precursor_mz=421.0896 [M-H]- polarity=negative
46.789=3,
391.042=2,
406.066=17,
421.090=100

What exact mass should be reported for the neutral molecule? 422.0970. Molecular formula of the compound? C19H22N2O5S2. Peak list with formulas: 406.066 C18H18N2O5S2-. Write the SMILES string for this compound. COc1ccc(NS(=O)(=O)c2cc3c(s2)CCN(C(=O)C2CC2)C3)cc1OC. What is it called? 5-CYCLOPROPANECARBONYL-N-(3,4-DIMETHOXYPHENYL)-4H,5H,6H,7H-THIENO[3,2-C]PYRIDINE-2-SULFONAMIDE. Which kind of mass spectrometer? Orbitrap ID-X. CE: NCE 20%.
